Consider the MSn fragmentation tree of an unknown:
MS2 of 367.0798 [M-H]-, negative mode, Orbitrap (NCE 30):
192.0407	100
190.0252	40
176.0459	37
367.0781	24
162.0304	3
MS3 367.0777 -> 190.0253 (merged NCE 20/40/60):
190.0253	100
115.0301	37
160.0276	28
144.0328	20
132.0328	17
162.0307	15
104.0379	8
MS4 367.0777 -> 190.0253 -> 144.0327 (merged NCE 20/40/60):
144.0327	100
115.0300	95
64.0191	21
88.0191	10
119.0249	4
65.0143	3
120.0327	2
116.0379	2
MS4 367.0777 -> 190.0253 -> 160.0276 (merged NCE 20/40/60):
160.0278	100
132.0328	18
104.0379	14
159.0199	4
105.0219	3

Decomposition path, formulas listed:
C16H11N6O5- -(C8H7N3O2)-> C8H4N3O3- -(NO2)-> C8H4N2O-
C16H11N6O5- -(C8H7N3O2)-> C8H4N3O3- -(NO)-> C8H4N2O2-
What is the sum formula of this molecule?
C16H12N6O5
Any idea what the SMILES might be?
c1([N+](=O)[O-])ccc2nc(COCc3nc4ccc([N+](=O)[O-])cc4[nH]3)[nH]c2c1
